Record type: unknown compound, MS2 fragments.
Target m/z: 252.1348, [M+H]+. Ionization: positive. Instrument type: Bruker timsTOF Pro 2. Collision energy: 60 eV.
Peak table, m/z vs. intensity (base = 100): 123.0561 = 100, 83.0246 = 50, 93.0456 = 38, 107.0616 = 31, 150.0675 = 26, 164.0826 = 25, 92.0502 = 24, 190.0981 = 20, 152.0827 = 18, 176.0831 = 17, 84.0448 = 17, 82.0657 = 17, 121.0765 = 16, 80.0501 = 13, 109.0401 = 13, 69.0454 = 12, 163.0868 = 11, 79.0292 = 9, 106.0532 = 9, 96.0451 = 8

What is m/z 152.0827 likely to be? C7H10N3O+. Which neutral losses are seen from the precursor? C4H8O2 (C4H8O2) to 164.0826. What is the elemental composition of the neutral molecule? C12H17N3O3. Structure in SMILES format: COc1cc(C)nc(N2CC(C)C(C(=O)O)C2)n1.
